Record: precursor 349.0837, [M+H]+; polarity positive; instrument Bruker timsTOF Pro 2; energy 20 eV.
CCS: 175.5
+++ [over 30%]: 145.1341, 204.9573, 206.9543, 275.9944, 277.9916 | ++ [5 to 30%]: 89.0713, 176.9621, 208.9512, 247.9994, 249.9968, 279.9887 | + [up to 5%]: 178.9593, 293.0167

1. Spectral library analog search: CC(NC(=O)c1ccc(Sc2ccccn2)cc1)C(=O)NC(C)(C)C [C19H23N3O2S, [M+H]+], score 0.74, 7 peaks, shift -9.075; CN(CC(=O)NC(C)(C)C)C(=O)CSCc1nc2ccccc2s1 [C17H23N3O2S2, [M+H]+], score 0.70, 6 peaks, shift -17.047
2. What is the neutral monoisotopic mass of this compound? 348.0756
3. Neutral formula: C13H18Cl2N4O3
4. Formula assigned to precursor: C13H19Cl2N4O3+
5. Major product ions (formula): 275.9944 C9H8Cl2N3O3+, 247.9994 C8H8Cl2N3O2+, 204.9573 C6H3Cl2N2O2+, 176.9621 C5H3Cl2N2O+, 145.1341 C7H17N2O+, 89.0713 C3H9N2O+
6. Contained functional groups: amide; aryl chloride
7. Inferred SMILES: CN(CC(=O)NC(C)(C)C)C(=O)Cn1ncc(Cl)c(Cl)c1=O
8. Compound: N-tert-butyl-2-[2-(4,5-dichloro-6-oxo-1,6-dihydropyridazin-1-yl)-N-methylacetamido]acetamide
